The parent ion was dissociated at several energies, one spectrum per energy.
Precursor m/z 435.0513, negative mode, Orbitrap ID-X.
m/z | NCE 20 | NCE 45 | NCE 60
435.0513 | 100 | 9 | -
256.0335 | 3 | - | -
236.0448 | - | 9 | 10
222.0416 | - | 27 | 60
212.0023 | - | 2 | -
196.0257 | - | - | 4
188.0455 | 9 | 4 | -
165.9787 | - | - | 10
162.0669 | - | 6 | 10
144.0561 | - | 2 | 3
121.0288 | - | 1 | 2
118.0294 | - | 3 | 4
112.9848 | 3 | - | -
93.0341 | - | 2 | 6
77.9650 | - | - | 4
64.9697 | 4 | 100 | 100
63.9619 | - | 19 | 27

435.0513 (C19H19N2O4S3-) dominates at low energy and 64.9697 (HO2S-) at high energy.
What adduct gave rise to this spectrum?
[M-H]-
Main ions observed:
222.0416 C11H12NS2-; 165.9787 C7H4NS2-; 64.9697 HO2S-; 63.9619 O2S-
What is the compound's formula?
C19H20N2O4S3
So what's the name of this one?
N-[(2H-1,3-BENZODIOXOL-5-YL)METHYL]-4-(4-TERT-BUTYL-1,3-THIAZOL-2-YL)THIOPHENE-2-SULFONAMIDE
Structure, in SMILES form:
c1(C(C)(C)C)csc(-c2csc(S(=O)(=O)NCc3ccc4c(c3)OCO4)c2)n1
